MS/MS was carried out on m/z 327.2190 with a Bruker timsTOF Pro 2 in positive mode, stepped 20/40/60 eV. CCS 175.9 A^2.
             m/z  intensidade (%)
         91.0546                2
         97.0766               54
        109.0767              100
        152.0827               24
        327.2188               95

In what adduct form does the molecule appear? [M+H]+. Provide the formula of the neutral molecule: C19H26N4O. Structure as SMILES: c1ccccc1CC1CCC(NC(=O)NCc2cnn(C)c2C)C1. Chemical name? 1-(3-benzylcyclopentyl)-3-[(1,5-dimethyl-1H-pyrazol-4-yl)methyl]urea.
